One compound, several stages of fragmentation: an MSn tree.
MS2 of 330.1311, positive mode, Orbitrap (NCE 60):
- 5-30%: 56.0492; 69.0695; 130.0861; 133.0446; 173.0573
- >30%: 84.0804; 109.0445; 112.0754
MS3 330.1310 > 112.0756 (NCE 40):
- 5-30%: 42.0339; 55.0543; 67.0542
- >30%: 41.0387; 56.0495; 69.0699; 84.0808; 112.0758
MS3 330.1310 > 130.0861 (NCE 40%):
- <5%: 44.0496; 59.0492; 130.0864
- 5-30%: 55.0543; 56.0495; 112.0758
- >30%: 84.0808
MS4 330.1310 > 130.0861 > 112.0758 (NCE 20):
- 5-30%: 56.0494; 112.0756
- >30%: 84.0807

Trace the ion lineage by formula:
C16H19F3NO3+ -(C10H9F3O2)-> C6H10NO+
C16H19F3NO3+ -(C10H7F3O)-> C6H12NO2+ -(H2O)-> C6H10NO+
Adduct	[M+H]+
Formula	C16H18F3NO3
Smiles	c1ccc(C(CC(=O)N2CCCC(C(=O)O)C2)C(F)(F)F)cc1
